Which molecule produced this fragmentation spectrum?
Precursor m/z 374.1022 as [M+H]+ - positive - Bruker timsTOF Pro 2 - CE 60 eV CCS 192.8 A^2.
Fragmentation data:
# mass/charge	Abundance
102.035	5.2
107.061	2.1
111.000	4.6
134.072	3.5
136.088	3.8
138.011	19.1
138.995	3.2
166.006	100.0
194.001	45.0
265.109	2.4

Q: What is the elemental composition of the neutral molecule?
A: C17H16ClN5O3
Q: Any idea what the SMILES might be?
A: Cn1ncc2c1CCN(C(=O)c1cc3c(cc1Cl)NC(=O)C3)C2C(N)=O
